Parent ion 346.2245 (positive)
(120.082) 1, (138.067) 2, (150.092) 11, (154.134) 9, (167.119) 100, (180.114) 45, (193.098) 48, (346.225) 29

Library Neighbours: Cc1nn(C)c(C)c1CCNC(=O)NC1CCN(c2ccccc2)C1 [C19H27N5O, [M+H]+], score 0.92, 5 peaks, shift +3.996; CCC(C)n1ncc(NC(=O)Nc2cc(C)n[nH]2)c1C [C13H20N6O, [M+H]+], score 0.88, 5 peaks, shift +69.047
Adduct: [M+H]+
Neutral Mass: 345.2165
Formula: C18H27N5O2
Fragments: 193.098 C10H13N2O2+, 180.114 C9H14N3O+, 167.119 C9H15N2O+
Groups: methoxy, urea, pyridine, pyrazole
Smiles: COc1c(C)cnc(CNC(=O)Nc2c(C)nn(C(C)C)c2C)c1C
Instrument: Bruker timsTOF Pro 2
Collision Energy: 20 eV
Ccs: 191.6
